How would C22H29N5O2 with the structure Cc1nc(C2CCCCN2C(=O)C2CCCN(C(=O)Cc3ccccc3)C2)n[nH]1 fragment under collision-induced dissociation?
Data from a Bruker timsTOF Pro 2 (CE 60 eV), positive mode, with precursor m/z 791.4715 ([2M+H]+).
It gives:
strong (30-100%) | 84.0818 167.1294 396.2388
medium (5-30%) | 112.0765 165.1161 230.1169 231.0196 378.2303
CCS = 273.8
